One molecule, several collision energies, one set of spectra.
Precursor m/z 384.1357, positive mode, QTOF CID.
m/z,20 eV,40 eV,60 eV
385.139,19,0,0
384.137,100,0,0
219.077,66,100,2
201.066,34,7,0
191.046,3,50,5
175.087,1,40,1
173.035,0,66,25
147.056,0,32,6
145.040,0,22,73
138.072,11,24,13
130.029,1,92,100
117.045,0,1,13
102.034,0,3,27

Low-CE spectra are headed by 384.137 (C20H19FN3O4+); high-CE spectra are headed by 130.029 (C8H4NO+).
{"adduct": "[M+H]+", "formula": "C20H18FN3O4", "smiles": "CCn1nc(C(=O)OC(C)C(=O)Nc2ccccc2F)c2ccccc2c1=O", "name": "1-[(2-fluorophenyl)carbamoyl]ethyl 3-ethyl-4-oxo-3,4-dihydrophthalazine-1-carboxylate"}
